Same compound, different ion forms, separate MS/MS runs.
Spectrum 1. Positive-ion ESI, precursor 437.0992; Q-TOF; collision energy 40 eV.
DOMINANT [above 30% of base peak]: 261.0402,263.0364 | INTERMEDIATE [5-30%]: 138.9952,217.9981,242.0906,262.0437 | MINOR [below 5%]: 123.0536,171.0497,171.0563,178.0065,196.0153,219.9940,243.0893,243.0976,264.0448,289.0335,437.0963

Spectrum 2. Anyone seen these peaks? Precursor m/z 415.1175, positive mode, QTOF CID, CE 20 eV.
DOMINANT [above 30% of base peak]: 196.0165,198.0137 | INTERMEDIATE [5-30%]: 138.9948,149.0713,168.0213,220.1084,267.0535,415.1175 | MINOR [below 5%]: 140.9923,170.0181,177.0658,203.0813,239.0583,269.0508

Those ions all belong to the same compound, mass 414.1100 from 437.0992 as [M+Na]+, 414.1102 from 415.1175 as [M+H]+.
Molecular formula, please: C20H19ClN4O4
Product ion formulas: from the [M+H]+ precursor, 220.1084 C11H14N3O2+, 196.0165 C9H7ClNO2+, 168.0213 C8H7ClNO+, 149.0713 C8H9N2O+, 138.9948 C7H4ClO+
Tentative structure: COc1ccccc1-c1noc(C(C)NC(=O)CNC(=O)c2ccccc2Cl)n1
